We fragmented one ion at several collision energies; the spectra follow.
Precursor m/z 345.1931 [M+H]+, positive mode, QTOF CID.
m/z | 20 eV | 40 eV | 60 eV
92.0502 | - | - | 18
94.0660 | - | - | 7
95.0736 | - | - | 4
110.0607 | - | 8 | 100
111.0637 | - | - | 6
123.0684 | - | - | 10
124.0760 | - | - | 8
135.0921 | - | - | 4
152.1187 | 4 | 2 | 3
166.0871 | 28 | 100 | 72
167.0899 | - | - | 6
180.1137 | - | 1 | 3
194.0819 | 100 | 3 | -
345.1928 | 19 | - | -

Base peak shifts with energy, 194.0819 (C10H12NO3+) first, then 110.0607 (C6H8NO+) at the top of the ramp.
Which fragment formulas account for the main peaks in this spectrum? 194.0819 C10H12NO3+; 166.0871 C9H12NO2+; 110.0607 C6H8NO+; 92.0502 C6H6N+
What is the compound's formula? C18H24N4O3
Elucidated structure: Cc1ccn(CC(C)(O)C(=O)N2CCC(c3ncc[nH]3)CC2)c(=O)c1
